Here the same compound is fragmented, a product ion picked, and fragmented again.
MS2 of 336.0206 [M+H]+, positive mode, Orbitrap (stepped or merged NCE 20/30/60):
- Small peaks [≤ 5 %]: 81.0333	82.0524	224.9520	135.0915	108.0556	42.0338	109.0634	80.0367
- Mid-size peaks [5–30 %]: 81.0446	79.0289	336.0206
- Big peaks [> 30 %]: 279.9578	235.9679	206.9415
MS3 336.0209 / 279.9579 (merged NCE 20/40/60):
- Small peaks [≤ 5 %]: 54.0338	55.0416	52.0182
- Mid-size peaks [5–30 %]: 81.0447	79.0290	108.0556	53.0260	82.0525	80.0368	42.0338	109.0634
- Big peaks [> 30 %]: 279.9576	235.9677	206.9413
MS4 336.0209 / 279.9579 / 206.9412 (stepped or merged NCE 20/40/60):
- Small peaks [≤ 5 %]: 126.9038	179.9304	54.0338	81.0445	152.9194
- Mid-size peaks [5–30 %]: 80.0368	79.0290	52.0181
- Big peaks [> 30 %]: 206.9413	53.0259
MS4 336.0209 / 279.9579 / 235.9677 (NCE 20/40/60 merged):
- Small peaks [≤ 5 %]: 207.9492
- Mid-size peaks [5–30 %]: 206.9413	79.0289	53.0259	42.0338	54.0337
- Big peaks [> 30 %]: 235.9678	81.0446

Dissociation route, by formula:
C10H15IN3O2+, minus C4H8 gives C6H7IN3O2+, minus C2H3NO2 gives C4H4IN2+
C10H15IN3O2+, minus C4H8 gives C6H7IN3O2+, minus CO2 gives C5H7IN3+
1. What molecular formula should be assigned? C10H14IN3O2
2. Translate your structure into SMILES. CC(C)(C)OC(=O)N1Cc2[nH]nc(I)c2C1
